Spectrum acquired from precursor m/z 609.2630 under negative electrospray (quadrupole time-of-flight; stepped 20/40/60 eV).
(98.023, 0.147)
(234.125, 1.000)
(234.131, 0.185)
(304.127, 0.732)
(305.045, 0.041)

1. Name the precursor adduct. [2M-H]-
2. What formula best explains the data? C13H18F3N3O2
3. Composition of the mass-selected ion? C26H35F6N6O4-
4. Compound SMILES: Cc1ncc(C(=O)NCC(C)(O)C(F)(F)F)c(C(C)C)n1
